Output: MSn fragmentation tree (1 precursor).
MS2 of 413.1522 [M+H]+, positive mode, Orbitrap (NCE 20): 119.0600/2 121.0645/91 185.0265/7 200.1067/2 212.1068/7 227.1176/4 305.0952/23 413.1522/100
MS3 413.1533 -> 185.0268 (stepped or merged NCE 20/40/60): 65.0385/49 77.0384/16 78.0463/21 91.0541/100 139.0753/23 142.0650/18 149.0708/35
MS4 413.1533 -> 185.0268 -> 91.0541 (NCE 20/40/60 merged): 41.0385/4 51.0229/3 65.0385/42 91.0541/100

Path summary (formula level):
C22H25N2O4S+ -(C14H16N2O)-> C8H9O3S+ -(CH2O3S)-> C7H7+
- Best-fit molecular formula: C22H24N2O4S
- What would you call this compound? 2-(4-methoxy-3-methylbenzenesulfonyl)-1-(4-methoxyphenyl)-1H,2H,3H,4H-pyrrolo[1,2-a]pyrazine
- Candidate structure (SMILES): O=S(=O)(c1ccc(OC)c(C)c1)N1CCn2cccc2C1c1ccc(OC)cc1
